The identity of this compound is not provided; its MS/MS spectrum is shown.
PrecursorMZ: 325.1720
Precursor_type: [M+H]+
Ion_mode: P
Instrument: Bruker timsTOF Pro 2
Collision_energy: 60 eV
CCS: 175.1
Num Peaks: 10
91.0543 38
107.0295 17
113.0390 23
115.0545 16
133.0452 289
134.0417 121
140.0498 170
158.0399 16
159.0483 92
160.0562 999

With [M+H]+ as the ion type, we get M = 325.1720 - 1.0073 = 324.1647.
Mass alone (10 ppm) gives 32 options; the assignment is C20H21FN2O, error +2.9 ppm, RDBE 11.
Fragment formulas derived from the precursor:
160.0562 C10H7FN+, loss of C10H15NO
159.0483 C10H6FN+, loss of C10H16NO
140.0498 C10H6N+, loss of C10H16FNO
91.0543 C7H7+, loss of C13H15FN2O; benzyl/tropylium
The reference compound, CN(Cc1cc(F)cc2cccnc12)CC(O)Cc1ccccc1, has the formula C20H21FN2O.
